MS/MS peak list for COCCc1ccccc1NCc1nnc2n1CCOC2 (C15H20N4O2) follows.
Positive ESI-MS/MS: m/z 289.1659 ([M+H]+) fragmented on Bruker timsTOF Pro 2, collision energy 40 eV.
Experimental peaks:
# intense
132.081 [C9H10N+] 126.067 [C5H8N3O+]
# moderate
117.058 [C8H7N+] 82.041 [C3H4N3+]
# faint
130.066 [C9H8N+] 115.055 [C9H7+] 105.071 [C8H9+] 91.055 [C7H7+]
